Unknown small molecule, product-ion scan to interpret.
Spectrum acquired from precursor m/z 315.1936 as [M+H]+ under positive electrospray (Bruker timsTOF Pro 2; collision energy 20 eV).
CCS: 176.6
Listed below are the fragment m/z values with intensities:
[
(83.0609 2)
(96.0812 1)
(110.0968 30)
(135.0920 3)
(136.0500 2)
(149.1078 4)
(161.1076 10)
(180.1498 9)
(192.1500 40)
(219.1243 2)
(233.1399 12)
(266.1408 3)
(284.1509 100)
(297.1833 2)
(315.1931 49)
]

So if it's [M+H]+, the molecule itself is 315.1936 - 1.0073 = 314.1863 Da.
23 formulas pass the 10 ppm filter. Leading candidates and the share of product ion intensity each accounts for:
C8H24ClFN10 +1.7 ppm, 75%
C16H22N6O +2.6 ppm, 99%
C16H30N2S2 +4.1 ppm, 70%
C15H26N2O5 +6.8 ppm, 69%
No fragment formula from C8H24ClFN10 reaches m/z 297.1833, yet C16H22N6O explains it as C16H21N6+.
We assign C16H22N6O, which fits the MS/MS peaks best (+2.6 ppm; RDBE = 9).
Assign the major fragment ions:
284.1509 C15H18N5O+, loss of methylamine (CH5N)
233.1399 C12H17N4O+, loss of C4H6N2
192.1500 C11H18N3+, loss of C5H5N3O
161.1076 C10H13N2+, loss of C6H10N4O
110.0968 C7H12N+, loss of C9H11N5O
Matched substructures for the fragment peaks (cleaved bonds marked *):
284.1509 *CCCC(CNC(=O)c1cnccn1)C(*)c1ccnn1C
233.1399 *C1C(CNC(=O)c2cnccn2)CCCN1C
192.1500 *CC1CCCN(C)C1c1ccnn1C
110.0968 *CC1CCCN(C)C1*
Solution: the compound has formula C16H22N6O and SMILES CN1CCCC(CNC(=O)c2cnccn2)C1c1ccnn1C.
